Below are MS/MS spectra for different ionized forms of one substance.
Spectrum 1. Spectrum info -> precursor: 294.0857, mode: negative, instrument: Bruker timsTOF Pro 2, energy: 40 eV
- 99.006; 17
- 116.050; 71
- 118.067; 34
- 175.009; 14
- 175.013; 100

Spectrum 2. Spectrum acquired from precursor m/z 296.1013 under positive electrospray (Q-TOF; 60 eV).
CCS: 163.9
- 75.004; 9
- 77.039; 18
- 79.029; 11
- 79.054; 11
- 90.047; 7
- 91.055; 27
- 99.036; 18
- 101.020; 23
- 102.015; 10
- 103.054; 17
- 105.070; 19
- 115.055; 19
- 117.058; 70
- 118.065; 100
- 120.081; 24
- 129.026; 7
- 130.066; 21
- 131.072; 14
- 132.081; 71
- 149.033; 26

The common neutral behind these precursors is 295.0930 from 294.0857 as [M-H]-; 295.0940 from 296.1013 as [M+H]+.
{"formula": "C14H12F3N3O", "fragments": "from the [M+H]+ precursor, 149.033 C5H4F3N2+, 132.081 C9H10N+, 118.065 C8H8N+, 117.058 C8H7N+, 91.055 C7H7+", "smiles": "O=C(Cn1ccc(C(F)(F)F)n1)N1CCc2ccccc21", "name": "1-(2,3-dihydro-1H-indol-1-yl)-2-[3-(trifluoromethyl)-1H-pyrazol-1-yl]ethan-1-one"}
